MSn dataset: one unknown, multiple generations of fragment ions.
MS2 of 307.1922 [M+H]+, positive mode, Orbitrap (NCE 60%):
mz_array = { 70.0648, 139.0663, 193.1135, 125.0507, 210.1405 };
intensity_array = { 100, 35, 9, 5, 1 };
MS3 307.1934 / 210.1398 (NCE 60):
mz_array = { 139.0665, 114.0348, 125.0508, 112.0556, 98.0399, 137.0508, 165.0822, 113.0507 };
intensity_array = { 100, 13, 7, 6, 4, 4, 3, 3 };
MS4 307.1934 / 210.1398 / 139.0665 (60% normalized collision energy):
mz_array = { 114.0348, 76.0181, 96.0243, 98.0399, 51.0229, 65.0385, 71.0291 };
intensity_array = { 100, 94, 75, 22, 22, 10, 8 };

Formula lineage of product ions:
C16H24FN4O+, minus C5H7NO gives C11H17FN3+, minus C4H9N gives C7H8FN2+
Formula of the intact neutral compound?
C16H23FN4O
Report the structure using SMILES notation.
O=C(NCC1CCCN(c2ccc(F)cn2)C1)C1CCCN1
